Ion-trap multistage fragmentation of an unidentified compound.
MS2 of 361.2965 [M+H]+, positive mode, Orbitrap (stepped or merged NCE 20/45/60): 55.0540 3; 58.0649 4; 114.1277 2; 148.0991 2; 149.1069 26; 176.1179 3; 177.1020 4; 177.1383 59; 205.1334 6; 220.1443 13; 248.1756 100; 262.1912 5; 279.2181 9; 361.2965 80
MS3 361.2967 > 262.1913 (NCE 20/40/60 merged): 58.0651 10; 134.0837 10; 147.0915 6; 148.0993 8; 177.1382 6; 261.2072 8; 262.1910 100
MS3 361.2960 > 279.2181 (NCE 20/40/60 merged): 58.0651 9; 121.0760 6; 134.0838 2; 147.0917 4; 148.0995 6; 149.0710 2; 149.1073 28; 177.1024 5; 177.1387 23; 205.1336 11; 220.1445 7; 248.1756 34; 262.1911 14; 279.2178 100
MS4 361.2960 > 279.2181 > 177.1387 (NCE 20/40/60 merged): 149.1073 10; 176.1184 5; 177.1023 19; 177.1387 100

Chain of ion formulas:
C21H37N4O+ -(C6H13N)-> C15H24N3O+
C21H37N4O+ -(C6H10)-> C15H27N4O+ -(C4H10N2O)-> C11H17N2+
Q: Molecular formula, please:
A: C21H36N4O
Q: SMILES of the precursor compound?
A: CCN(CC)c1cc(CCC(=O)NCCN(C)C2CCCCC2)ccn1
